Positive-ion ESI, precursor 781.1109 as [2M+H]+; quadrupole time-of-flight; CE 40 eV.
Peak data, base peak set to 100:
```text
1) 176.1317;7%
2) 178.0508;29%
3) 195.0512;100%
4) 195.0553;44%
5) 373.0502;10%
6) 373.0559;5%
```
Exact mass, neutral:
390.0522
Give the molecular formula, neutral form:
C17H14N2O7S
Output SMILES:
O=C1Cc2cc(S(=O)(=O)Nc3cc4c(cc3C(=O)O)OCCO4)ccc2N1
